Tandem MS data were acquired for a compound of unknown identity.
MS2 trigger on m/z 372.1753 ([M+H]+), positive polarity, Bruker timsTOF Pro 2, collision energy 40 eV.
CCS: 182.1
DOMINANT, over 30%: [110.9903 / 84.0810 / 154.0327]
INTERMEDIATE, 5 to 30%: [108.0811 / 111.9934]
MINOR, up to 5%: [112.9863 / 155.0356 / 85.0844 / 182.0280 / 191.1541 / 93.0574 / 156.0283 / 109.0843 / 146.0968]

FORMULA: C20H25N3O2S
SMILES: CC(NC(=O)c1cccs1)C(=O)N1CCC(N(C)c2ccccc2)CC1
